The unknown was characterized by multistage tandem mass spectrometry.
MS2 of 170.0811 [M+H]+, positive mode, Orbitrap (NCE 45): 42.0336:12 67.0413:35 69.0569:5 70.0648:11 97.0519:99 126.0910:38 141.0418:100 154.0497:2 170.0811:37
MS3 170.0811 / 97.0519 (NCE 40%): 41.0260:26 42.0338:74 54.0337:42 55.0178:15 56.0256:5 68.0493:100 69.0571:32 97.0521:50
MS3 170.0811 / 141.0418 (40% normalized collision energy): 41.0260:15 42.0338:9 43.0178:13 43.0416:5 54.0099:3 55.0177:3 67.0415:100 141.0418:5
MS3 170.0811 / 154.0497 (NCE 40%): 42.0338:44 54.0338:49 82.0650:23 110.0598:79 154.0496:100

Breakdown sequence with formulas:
C8H12NO3+, minus C3H5O2 gives C5H7NO+
C8H12NO3+, minus C2H5 gives C6H7NO3+
C8H12NO3+, minus CH4 gives C7H8NO3+
FORMULA	C8H11NO3
SMILES	CCCc1nc(C)c(C(=O)O)o1
